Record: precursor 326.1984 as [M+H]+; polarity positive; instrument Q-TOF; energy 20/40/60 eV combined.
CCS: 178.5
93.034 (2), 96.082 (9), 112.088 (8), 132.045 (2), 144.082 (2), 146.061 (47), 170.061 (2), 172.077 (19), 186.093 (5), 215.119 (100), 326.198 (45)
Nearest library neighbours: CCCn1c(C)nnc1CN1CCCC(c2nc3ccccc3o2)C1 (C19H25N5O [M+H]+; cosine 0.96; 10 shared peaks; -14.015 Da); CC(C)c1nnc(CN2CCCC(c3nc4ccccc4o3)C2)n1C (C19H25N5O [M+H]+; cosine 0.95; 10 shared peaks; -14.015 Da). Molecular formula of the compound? C18H23N5O. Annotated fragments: 215.119 C13H15N2O+; 172.077 C11H10NO+; 146.061 C9H8NO+; 112.088 C5H10N3+; 96.082 C6H10N+. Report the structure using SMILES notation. CCc1nnc(CN2CCCC(c3nc4ccccc4o3)C2)n1C. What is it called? 2-{1-[(5-ethyl-4-methyl-4H-1,2,4-triazol-3-yl)methyl]piperidin-3-yl}-1,3-benzoxazole.
